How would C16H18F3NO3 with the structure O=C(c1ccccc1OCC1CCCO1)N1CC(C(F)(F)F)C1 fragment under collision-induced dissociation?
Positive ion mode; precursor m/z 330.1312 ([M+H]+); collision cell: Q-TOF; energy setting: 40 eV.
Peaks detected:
Abundant, > 30 %	83.050 [C5H7O+] 121.029 123.045
Less abundant, 5–30 %	87.045 [C4H7O2+] 131.086 135.045 159.045 187.076
CCS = 170.4
